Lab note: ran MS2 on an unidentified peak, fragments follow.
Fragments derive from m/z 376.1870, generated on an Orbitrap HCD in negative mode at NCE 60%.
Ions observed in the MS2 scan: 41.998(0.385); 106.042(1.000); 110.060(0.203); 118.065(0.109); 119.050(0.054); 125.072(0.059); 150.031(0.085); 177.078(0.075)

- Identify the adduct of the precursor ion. [M-H]-
- Formula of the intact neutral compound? C19H27N3O5
- Enter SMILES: C1CN(C(=O)N(C)C)CCC1C(=O)NCCc1ccc(C(=O)O)cc1OC
